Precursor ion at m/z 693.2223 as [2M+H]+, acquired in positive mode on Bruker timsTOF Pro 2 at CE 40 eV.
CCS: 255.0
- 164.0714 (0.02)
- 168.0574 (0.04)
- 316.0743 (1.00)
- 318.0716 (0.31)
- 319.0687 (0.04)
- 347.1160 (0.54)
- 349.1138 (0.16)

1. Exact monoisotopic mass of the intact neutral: 346.1084
2. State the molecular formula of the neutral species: C18H19ClN2O3
3. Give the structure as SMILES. CCN(C(=O)COc1cccc(C(=O)NC)c1)c1ccccc1Cl
